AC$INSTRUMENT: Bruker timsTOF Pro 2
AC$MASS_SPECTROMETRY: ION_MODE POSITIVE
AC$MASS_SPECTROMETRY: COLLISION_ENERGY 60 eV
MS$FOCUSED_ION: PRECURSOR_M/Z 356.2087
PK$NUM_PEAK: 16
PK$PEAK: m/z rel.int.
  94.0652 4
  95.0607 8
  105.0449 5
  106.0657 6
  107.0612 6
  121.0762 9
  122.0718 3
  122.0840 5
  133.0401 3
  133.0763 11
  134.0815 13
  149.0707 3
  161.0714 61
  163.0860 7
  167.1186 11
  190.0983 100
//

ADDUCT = [M+H]+
FORMULA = C19H25N5O2
SMILES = c1nc(NCC2CCCOC2c2ccnn2C)ccc1N1CCCC1=O
